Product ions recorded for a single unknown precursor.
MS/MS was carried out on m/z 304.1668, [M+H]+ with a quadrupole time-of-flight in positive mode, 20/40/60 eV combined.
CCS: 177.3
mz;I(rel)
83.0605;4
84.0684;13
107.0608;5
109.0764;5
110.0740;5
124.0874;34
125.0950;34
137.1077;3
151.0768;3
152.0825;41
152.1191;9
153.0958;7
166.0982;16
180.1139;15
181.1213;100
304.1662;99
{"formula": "C16H21N3O3", "smiles": "COc1ccc(OC(C)C(=O)Nc2c(C)nn(C)c2C)cc1"}
